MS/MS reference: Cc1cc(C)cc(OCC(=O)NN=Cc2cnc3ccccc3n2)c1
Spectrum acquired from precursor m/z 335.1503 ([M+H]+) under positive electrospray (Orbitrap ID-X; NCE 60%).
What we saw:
mz:
170.0709 158.0708 157.0755 156.0551 147.0548 145.0392 143.0599 135.0800 133.0756 130.0521 129.0443 123.0799 107.0851 105.0694 91.0538 79.0538
Relative:
0.214 0.155 0.459 0.702 0.237 0.316 0.673 0.231 0.142 0.593 0.239 0.501 0.236 1.000 0.167 0.353
label:
- [C9H8N3+] [C10H9N2+] [C9H6N3+] - - [C9H7N2+] [C9H11O+] - [C8H6N2+] [C8H5N2+] [C8H11O+] [C8H11+] [C8H9+] [C7H7+] [C6H7+]
